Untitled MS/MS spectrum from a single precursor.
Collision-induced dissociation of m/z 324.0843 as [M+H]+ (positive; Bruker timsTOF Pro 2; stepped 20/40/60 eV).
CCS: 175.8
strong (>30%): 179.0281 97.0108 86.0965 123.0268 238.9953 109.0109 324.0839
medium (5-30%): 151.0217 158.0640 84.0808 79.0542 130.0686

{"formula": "C14H17N3O2S2", "smiles": "CCN(C(=O)CSc1nnc(Cc2cccs2)o1)C1CC1"}
